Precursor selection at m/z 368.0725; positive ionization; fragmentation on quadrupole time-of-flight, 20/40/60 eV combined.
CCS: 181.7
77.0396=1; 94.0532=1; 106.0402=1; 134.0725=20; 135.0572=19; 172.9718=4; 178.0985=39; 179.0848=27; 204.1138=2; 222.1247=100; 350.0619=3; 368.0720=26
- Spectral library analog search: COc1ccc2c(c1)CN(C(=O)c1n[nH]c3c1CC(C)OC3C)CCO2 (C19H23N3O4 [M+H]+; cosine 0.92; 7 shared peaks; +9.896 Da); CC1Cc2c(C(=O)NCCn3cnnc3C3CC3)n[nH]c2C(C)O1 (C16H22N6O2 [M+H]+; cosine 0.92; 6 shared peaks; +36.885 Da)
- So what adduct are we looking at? [M+H]+
- Suggest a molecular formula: C14H18BrN5O2
- Which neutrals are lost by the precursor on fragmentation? H2O (water) to 350.0619
- Predicted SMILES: CC1Cc2c(C(=O)NCCn3cc(Br)cn3)n[nH]c2C(C)O1
- Which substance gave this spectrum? rac-(5R,7S)-N-[2-(4-bromo-1H-pyrazol-1-yl)ethyl]-5,7-dimethyl-1H,4H,5H,7H-pyrano[3,4-c]pyrazole-3-carboxamide
